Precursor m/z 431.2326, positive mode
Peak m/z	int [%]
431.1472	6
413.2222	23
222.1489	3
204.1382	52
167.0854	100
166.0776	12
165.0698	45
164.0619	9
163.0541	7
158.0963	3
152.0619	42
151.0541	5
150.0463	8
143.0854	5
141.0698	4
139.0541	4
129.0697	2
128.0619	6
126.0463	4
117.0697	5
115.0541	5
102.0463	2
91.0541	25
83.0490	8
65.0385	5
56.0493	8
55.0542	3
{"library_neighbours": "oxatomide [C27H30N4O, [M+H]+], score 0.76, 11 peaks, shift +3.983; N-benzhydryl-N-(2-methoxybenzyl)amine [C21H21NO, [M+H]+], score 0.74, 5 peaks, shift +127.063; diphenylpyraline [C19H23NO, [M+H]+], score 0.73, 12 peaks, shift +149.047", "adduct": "[M+H]+", "candidate_formulas": "C27H30N2O3 (-0.7 ppm), C17H36F2N4O2S2 (+1.3 ppm), C21H35ClF4O2 (-2.0 ppm), C17H39N2O6PS (-3.1 ppm), C20H35N2O6P (+4.8 ppm); 56 CHNOPSFCl formulas within 5 ppm", "formula": "C27H30N2O3", "fragments": "413.2222 C27H29N2O2+, 204.1382 C13H18NO+, 167.0854 C13H11+, 166.0776 C13H10+, 165.0698 C13H9+, 164.0619 C13H8+, 152.0619 C12H8+, 91.0541 C7H7+", "neutral_losses": "H2O (water) to 413.2222", "smiles": "O=C(NCC(O)(c1ccccc1)C1CCOCC1)NC(c1ccccc1)c1ccccc1", "instrument": "Orbitrap ID-X, MSn scans merged into one pseudo-MS2", "collision_energy": "merged NCE 15/20/30/40/60"}
